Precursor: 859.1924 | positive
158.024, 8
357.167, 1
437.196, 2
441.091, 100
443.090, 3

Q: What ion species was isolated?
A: [2M+Na]+
Q: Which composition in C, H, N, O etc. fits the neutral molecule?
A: C20H22N2O4S2
Q: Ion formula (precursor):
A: C40H44N4NaO8S4+
Q: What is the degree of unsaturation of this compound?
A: 11
Q: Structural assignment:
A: O=C(Nc1sc2c(c1C(=O)NC1CCS(=O)(=O)C1)CCCC2)c1ccccc1
Q: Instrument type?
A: Bruker timsTOF Pro 2
Q: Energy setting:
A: 60 eV
Q: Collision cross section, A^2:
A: 273.1
